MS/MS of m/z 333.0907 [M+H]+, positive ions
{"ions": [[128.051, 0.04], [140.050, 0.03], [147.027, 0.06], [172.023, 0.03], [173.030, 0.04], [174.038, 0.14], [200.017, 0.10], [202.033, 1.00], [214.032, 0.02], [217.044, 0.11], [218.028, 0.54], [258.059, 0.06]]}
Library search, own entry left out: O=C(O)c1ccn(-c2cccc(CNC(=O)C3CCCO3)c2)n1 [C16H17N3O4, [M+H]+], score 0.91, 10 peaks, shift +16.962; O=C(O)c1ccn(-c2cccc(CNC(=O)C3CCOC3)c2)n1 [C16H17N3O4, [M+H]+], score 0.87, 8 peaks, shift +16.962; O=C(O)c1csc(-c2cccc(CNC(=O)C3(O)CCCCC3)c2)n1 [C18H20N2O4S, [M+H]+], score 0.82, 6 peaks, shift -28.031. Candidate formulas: C16H16N2O4S (+1.0 ppm), C13H17FN2O5S (-2.4 ppm), C9H19ClFN4O4P (+5.3 ppm); 86 CHNOPSFCl formulas within 10 ppm. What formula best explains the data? C16H16N2O4S. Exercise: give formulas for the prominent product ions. 258.059 C14H12NO2S+, 218.028 C11H8NO2S+, 217.044 C11H9N2OS+, 202.033 C11H8NOS+, 200.017 C11H6NOS+, 174.038 C10H8NS+, 173.030 C10H7NS+, 128.051 C9H6N+. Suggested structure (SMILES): N(Cc1cccc(-c2nc(C(=O)O)cs2)c1)C(=O)C1CCCO1. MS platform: Bruker timsTOF Pro 2. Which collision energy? 40 eV. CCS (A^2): 178.3.
